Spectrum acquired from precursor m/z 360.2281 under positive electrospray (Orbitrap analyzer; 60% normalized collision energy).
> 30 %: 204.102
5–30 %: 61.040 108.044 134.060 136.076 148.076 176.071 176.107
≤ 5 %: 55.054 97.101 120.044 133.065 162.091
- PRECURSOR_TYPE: [M+H]+
- Molecular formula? C20H29N3O3
- Structure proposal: CCOc1ccc(N2CC(NC(=O)NC3CCCCC3C)CC2=O)cc1
